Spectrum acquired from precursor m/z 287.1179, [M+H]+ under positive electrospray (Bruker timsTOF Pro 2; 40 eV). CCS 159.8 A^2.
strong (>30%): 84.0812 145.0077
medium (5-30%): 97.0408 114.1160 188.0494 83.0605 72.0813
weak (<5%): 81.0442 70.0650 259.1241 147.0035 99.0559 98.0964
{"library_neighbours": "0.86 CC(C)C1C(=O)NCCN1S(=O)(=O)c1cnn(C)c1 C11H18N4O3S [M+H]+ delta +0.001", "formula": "C11H18N4O3S", "diagnostic_ions": "72.0813 = valine immonium", "groups": "lactam, sulfonamide, piperazine, pyrazole", "smiles": "CC(C)C1C(=O)NCCN1S(=O)(=O)c1ccnn1C"}
